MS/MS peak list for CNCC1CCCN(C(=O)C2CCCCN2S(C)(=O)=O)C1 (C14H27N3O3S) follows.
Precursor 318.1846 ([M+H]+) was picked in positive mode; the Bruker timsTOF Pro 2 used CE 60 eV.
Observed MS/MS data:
162.059   0.42 (C6H12NO2S+)
108.012   0.02 (C2H6NO2S+)
98.097   0.06 (C6H12N+)
84.081   1.00 (C5H10N+)
83.073   0.04 (C5H9N+)
82.066   0.03 (C5H8N+)
